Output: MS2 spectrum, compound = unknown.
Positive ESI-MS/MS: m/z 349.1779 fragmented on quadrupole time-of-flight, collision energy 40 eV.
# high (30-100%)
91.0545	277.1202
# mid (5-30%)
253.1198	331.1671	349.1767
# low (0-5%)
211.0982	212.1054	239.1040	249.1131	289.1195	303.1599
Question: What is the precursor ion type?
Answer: [M+H]+
Question: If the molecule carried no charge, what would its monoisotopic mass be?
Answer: 348.1699
Question: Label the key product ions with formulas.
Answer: 331.1671 C19H19N6+, 277.1202 C15H13N6+, 253.1198 C13H13N6+, 91.0545 C7H7+
Question: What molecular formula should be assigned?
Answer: C19H20N6O
Question: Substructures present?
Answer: alcohol, aniline nitrogen, benzene ring, pyrrolidine, pyrimidine
Question: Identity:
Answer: 4-{3-benzyl-3H-[1,2,3]triazolo[4,5-d]pyrimidin-7-yl}-4-azatricyclo[4.2.1.0,3,7]nonan-2-ol
Question: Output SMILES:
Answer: OC1C2CC3CN(c4ncnc5c4nnn5Cc4ccccc4)C1C3C2
